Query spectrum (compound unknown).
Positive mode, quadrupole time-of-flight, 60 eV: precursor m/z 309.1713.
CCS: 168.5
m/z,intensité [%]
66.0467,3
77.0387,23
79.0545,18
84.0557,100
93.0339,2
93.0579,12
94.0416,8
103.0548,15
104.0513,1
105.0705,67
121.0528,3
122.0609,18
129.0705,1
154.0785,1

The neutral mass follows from [M+H]+ as 309.1713 - 1.0073 = 308.1640 Da.
Tolerance 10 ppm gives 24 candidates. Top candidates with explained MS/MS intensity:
C18H20N4O +1.0 ppm, 100%
C8H18F2N10O +2.3 ppm, 100%
C15H21FN4O2 -2.7 ppm, 100%
C16H25N2O2P -4.4 ppm, 100%
C17H25ClN2O -4.9 ppm, 100%
Fragment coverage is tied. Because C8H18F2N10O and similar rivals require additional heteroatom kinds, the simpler C18H20N4O is chosen (+1.0 ppm; RDBE 11).
Product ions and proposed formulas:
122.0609 C7H8NO+, loss of C11H13N3
105.0705 C8H9+, loss of C10H12N4O
103.0548 C8H7+, loss of C10H14N4O
94.0416 C4H4N3+, loss of C14H17NO
93.0579 C6H7N+, loss of C12H14N3O
84.0557 C3H6N3+, loss of C15H15NO
79.0545 C6H7+, loss of C12H14N4O
77.0387 C6H5+, loss of C12H16N4O; phenyl
For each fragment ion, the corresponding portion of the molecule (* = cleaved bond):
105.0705 *Cc1ccccc1C
103.0548 *Cc1ccccc1C
94.0416 *Cc1nncn1C
93.0579 *Nc1cccc(*)c1
The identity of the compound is Cc1ccccc1COc1cccc(NCc2nncn2C)c1, formula C18H20N4O.
